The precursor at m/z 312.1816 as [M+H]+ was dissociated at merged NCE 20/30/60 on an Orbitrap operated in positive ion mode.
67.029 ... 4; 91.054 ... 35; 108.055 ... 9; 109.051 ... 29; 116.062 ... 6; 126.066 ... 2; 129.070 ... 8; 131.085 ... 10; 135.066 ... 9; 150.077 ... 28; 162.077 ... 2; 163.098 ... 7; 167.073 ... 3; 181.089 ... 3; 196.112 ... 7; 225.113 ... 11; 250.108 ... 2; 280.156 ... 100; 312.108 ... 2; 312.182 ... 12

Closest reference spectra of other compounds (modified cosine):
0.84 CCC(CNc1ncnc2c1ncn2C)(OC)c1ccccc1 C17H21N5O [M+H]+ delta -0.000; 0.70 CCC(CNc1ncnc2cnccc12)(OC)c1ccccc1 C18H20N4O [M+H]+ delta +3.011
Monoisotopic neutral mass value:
311.1746
Candidate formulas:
C17H21N5O (-0.9 ppm), C16H25NO5 (+3.4 ppm), C14H22FN5O2 (-4.6 ppm); 10 CHNOPSFCl formulas within 5 ppm
MolecularFormula:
C17H21N5O
Assign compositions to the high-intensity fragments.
280.156 C16H18N5+, 150.077 C6H8N5+, 135.066 C6H7N4+, 131.085 C10H11+, 91.054 C7H7+
Structure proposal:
CCC(CNc1cc(C)nc2ncnn12)(OC)c1ccccc1
